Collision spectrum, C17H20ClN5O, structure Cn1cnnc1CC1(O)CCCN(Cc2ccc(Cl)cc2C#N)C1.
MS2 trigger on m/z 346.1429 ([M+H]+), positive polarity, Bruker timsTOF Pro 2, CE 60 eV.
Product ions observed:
[mz: 150.0110, int: 100; mz: 98.0716, int: 10; mz: 122.9999, int: 9; mz: 114.0343, int: 4; mz: 245.0842, int: 3]
